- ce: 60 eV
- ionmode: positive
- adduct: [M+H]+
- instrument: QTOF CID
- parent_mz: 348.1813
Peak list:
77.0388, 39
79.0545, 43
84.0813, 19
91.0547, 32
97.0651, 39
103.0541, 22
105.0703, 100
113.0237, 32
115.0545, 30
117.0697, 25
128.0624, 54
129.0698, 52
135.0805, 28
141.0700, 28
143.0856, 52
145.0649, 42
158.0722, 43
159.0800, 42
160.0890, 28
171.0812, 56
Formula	C19H25NO5
Smiles	COc1ccc(C)cc1C1(CNC(=O)C2CC2C(=O)O)CCOCC1
